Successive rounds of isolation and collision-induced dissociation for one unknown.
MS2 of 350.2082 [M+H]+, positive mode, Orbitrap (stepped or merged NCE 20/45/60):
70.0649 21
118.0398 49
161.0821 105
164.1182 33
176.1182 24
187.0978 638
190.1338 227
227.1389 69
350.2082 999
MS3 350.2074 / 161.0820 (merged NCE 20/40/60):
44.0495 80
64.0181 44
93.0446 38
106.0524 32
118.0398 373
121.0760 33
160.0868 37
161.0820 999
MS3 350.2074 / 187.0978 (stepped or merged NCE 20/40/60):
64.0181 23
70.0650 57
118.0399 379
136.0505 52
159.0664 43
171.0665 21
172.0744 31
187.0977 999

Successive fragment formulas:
C19H24N7+, minus C11H15N3 gives C8H9N4+
C19H24N7+, minus C9H13N3 gives C10H11N4+
{"formula": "C19H23N7", "smiles": "Cc1nc(C2CC2)nc(N2CCN(c3ncnc4[nH]ccc34)CC2)c1C"}
